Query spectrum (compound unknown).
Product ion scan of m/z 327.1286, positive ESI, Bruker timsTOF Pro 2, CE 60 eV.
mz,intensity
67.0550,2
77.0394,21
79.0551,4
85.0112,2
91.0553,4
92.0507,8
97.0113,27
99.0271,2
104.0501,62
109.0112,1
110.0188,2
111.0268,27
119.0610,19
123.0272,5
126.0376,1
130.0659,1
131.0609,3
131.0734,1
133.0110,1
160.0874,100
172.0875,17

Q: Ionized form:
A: [M+H]+
Q: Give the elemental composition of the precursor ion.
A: C17H19N4OS+
Q: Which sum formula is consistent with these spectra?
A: C17H18N4OS
Q: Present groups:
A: amide, benzene ring, thiophene
Q: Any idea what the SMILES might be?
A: N(CCc1cccs1)C(=O)Cn1nc(C)nc1-c1ccccc1
